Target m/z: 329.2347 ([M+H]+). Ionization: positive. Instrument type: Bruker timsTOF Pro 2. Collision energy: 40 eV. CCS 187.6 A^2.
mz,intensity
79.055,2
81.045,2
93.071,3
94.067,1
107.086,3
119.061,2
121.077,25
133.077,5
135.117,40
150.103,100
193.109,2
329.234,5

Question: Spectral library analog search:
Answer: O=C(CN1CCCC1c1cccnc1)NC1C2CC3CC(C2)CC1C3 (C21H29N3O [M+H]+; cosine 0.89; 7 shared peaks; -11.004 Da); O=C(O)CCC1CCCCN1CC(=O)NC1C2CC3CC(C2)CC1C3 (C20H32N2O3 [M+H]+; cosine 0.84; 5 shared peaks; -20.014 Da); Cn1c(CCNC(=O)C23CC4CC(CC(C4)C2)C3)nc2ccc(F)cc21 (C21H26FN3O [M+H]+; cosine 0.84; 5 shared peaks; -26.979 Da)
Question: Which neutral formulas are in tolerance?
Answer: C9H29FN10S (-2.2 ppm), C11H30ClFN8 (+2.5 ppm), C19H28N4O (+3.4 ppm), C19H36S2 (+4.8 ppm), C12H25FN10 (+8.1 ppm); 13 CHNOPSFCl formulas within 10 ppm
Question: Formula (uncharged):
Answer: C19H28N4O
Question: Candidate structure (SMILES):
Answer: O=C(CN1CCCC1c1ccn[nH]1)NC1C2CC3CC(C2)CC1C3
